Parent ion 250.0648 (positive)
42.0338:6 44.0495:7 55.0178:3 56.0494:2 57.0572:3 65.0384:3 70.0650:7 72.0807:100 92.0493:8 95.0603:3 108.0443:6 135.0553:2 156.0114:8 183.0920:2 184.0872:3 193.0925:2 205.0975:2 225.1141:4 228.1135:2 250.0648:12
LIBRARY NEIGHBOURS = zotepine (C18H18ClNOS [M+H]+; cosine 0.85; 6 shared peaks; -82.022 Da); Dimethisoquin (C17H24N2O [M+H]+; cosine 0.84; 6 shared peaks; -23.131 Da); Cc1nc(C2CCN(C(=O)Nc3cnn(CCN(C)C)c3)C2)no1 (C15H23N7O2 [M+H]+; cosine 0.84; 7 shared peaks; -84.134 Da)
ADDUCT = [M+H]+
FORMULA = C11H11N3O2S
FRAGMENTS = 156.0114 C6H6NO2S+, 95.0603 C5H7N2+, 92.0493 C6H6N+
NAME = sulfapyridine
SMILES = c1cccnc1NS(=O)(=O)c1ccc(N)cc1
INSTRUMENT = Orbitrap ID-X
COLLISION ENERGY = merged NCE 15/20/60
